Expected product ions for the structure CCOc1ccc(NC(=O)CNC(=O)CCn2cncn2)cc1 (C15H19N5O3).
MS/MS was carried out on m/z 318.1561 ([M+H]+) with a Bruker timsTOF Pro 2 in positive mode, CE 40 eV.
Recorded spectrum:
84.0451 (603) 110.0603 (222) 112.0397 (222) 122.0605 (542) 124.0512 (999) 138.0917 (840) 150.0558 (607) 153.0777 (733)
CCS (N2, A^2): 172.2
